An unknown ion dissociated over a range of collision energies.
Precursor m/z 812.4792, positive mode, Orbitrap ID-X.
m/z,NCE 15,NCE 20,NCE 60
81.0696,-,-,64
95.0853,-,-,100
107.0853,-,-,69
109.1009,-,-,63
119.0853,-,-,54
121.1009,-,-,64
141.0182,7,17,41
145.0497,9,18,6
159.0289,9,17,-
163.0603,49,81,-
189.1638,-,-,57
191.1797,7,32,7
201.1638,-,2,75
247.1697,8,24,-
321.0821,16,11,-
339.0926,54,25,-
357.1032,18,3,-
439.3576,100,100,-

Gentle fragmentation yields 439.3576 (C30H47O2+) as the main ion, while stronger fragmentation makes 95.0853 (C7H11+) the main ion.
How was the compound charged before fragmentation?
[M+NH4]+
Q: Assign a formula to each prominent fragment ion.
439.3576 C30H47O2+, 357.1032 C12H21O12+, 339.0926 C12H19O11+, 321.0821 C12H17O10+, 247.1697 C16H23O2+, 201.1638 C15H21+, 191.1797 C14H23+, 189.1638 C14H21+
Which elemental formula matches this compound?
C42H66O14
Give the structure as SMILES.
CC1(C)CCC2(C(=O)O)CCC3(C)C(=CCC4C5(C)CCC(OC6OC(C(=O)O)C(O)C(OC7OC(CO)C(O)C(O)C7O)C6O)C(C)(C)C5CCC43C)C2C1
Name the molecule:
Calenduloside G
Organism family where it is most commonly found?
Araliaceae
